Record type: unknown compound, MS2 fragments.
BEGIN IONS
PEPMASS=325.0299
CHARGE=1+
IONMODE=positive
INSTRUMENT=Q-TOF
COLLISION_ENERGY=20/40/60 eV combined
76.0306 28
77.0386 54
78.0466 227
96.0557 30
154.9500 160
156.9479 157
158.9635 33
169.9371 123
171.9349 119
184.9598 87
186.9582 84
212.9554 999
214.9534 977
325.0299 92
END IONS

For [M+H]+ the neutral molecule weighs 325.0299 - 1.0073 = 324.0226.
Elemental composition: C12H13BrN4O2, +1.3 ppm, RDBE 8.
Identify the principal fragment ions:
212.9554 C8H6BrO2+, loss of C4H8N4
184.9598 C7H6BrO+, loss of C5H8N4O
154.9500 C6H4Br+, loss of C6H10N4O2
78.0466 C6H6+, loss of C6H8BrN4O2
77.0386 C6H5+, loss of C6H9BrN4O2; phenyl
Annotation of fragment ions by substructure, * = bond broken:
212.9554 *C(=O)c1ccc(OC)c(Br)c1
184.9598 *c1ccc(OC)c(Br)c1
154.9500 *c1ccc(*)c(Br)c1
Annotated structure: 3-bromo-4-methoxy-N-[(1-methyl-1H-1,2,4-triazol-5-yl)methyl]benzamide (C12H13BrN4O2), COc1ccc(C(=O)NCc2ncnn2C)cc1Br
